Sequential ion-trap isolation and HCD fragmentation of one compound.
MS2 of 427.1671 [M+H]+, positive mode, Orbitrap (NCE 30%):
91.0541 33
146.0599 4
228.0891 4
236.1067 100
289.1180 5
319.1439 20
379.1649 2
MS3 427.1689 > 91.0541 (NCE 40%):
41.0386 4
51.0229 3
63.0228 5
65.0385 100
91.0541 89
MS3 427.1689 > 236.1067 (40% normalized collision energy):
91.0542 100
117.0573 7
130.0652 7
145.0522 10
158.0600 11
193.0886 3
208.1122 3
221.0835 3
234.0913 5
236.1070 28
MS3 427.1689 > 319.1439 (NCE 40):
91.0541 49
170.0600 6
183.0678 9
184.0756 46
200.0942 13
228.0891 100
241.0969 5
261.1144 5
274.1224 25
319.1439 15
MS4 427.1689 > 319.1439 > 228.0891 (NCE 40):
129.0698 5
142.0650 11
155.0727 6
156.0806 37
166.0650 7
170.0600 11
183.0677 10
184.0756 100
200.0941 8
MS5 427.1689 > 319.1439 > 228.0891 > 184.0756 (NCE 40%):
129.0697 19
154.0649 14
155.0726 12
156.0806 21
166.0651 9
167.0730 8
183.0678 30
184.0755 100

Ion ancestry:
C23H27N2O4S+ -(C16H20N2O4S)-> C7H7+
C23H27N2O4S+ -(C7H13NO3S)-> C16H14NO+
C23H27N2O4S+ -(C3H8O2S)-> C20H19N2O2+ -(C7H7)-> C13H12N2O2+ -(CH2NO)-> C12H10NO+
Question: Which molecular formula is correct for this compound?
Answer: C23H26N2O4S
Question: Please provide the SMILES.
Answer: COC(=O)C(CCSC)NC(=O)Cn1ccc2cc(OCc3ccccc3)ccc21
